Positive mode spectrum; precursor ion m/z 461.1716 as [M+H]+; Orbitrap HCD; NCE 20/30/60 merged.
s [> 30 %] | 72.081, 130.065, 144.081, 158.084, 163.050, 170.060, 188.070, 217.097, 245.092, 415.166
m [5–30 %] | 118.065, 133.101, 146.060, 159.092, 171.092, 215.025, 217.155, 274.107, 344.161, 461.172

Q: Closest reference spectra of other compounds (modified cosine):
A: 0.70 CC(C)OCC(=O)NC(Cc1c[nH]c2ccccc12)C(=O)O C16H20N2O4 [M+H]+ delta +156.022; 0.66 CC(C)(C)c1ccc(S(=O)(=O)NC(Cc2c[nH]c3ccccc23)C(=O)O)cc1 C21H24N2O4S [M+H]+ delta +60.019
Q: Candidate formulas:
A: C17H33ClN2O8S (-0.6 ppm), C27H20N6O2 (-1.0 ppm), C16H30F5O7P (-1.3 ppm), C26H24N2O6 (+1.9 ppm); 142 CHNOPSFCl formulas within 5 ppm
Q: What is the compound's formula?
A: C26H24N2O6
Q: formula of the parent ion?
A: C26H25N2O6+
Q: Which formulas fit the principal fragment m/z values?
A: 415.166 C25H23N2O4+, 245.092 C13H13N2O3+, 217.097 C12H13N2O2+, 188.070 C11H10NO2+, 170.060 C11H8NO+, 158.084 C10H10N2+, 144.081 C10H10N+, 130.065 C9H8N+
Q: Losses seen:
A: CH2O2 (formic acid (or H2O + CO)) to 415.166
Q: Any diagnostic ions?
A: 159.092 = tryptophan immonium; 130.065 = indolylmethyl (quinolinium)
Q: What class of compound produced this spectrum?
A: Organic acids and derivatives / Carboxylic acids and derivatives
Q: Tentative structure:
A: O=C(COc1ccc2c3c(c(=O)oc2c1)CCCC3)NC(Cc1c[nH]c2ccccc12)C(=O)O
